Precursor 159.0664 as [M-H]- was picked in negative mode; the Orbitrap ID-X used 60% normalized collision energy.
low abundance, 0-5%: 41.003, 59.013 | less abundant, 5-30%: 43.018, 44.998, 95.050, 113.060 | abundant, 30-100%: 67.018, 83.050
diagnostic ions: 59.013 = acetate or sugar cross-ring ion
formula: C7H12O4
groups: carboxylic acid, alcohol
smiles: O=C(O)C(O)C1CCOCC1
